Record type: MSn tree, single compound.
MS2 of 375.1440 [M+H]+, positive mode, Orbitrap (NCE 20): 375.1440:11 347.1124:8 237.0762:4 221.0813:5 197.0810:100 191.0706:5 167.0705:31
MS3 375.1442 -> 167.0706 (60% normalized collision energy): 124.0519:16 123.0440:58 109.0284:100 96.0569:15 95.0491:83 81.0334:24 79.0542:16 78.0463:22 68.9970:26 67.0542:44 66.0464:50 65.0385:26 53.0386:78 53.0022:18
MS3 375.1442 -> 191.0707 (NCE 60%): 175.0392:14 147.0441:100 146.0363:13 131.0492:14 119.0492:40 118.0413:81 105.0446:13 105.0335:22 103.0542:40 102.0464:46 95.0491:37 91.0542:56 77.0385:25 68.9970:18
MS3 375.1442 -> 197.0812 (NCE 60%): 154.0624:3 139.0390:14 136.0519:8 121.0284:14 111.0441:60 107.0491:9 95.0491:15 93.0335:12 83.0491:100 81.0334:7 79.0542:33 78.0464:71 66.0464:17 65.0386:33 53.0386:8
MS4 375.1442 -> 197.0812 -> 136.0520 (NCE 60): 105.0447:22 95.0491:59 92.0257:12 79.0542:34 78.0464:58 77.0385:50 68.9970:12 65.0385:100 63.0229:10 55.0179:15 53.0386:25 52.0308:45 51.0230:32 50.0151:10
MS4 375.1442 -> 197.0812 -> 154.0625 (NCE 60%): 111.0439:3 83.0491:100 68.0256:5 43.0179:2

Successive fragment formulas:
C20H23O7+ -(C11H12O4)-> C9H11O3+
C20H23O7+ -(C9H12O4)-> C11H11O3+
C20H23O7+ -(C10H10O3)-> C10H13O4+ -(C2H5O2)-> C8H8O2+
C20H23O7+ -(C10H10O3)-> C10H13O4+ -(C2H3O)-> C8H10O3+
formula: C20H22O7
name: 2,3,8,9,10-pentamethoxy-6a,11a-dihydro-6H-[1]benzofuro[3,2-c]chromene
smiles: COc1cc2c(cc1OC)C1Oc3c(cc(OC)c(OC)c3OC)C1CO2
